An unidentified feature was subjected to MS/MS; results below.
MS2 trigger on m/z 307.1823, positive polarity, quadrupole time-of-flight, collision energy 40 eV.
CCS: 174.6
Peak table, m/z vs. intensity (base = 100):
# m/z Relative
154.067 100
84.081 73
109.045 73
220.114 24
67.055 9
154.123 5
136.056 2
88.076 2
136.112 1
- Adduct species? [M+H]+
- Which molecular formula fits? C17H23FN2O2
- Compound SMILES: O=C(Cc1ccc(F)cc1)NC1CCCC1N1CCC(O)C1
